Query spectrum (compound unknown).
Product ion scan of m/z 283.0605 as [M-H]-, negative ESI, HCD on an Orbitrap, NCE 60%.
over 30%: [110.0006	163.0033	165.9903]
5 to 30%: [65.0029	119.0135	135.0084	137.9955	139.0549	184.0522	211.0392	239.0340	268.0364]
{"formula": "C16H12O5", "rdbe": "11", "class": "O-methylated flavonoids", "name": "Wogonin", "smiles": "COc1c(O)cc(O)c2c(=O)cc(-c3ccccc3)oc12"}
